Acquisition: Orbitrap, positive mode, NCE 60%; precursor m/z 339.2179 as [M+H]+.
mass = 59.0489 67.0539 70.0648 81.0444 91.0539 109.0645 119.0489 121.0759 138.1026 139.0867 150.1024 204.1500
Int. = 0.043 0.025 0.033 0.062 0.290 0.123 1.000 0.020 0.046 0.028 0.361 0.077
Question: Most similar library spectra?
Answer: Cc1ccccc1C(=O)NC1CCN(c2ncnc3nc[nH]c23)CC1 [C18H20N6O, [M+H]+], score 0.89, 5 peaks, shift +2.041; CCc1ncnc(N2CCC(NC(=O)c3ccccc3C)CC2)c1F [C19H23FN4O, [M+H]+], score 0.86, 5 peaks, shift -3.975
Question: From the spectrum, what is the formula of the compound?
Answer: C20H26N4O
Question: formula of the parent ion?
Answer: C20H27N4O+
Question: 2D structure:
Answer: Cc1ccccc1C(=O)NC1CCN(c2ccnc(C(C)C)n2)CC1
Question: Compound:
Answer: 2-methyl-N-{1-[2-(propan-2-yl)pyrimidin-4-yl]piperidin-4-yl}benzamide
